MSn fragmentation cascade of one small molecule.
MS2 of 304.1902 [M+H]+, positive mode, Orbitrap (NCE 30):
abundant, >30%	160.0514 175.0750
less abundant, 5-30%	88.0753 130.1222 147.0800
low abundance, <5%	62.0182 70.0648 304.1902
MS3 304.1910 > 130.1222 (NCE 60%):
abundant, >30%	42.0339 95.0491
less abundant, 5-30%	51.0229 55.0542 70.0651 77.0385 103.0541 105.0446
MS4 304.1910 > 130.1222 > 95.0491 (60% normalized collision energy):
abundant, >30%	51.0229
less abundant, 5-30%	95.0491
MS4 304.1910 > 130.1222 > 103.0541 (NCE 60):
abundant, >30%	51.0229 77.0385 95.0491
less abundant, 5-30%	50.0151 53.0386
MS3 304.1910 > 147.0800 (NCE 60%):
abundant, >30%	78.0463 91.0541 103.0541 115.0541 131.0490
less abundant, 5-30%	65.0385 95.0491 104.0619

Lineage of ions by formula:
C18H26NO3+ -(C11H10O2)-> C7H16NO+ -(CH9N)-> C6H7O+
C18H26NO3+ -(C8H15NO2)-> C10H11O+
Formula	C18H25NO3
Smiles	COc1ccc(C2CC2C(=O)N2CCC(C)OC(C)C2)cc1
